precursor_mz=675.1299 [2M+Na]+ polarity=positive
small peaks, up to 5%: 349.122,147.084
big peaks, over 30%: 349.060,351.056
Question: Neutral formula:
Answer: C14H16Cl2N4O
Question: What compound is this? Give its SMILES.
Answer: NC(=O)C1CCCCN1Cc1cn2cc(Cl)cc(Cl)c2n1
Question: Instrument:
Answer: Bruker timsTOF Pro 2
Question: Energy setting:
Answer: 20/40/60 eV combined
